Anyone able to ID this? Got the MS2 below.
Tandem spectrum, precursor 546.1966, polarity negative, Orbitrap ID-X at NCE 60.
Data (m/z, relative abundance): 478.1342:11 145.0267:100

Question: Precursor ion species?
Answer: [M+HCOO]-
Question: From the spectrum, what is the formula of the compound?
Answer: C25H26F3N5O3
Question: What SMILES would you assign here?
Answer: c1cc(C(=O)Nc2ccc(Cc3nc(N(C)C)c(CC(=O)O)c(N(C)C)n3)cc2)ccc1C(F)(F)F
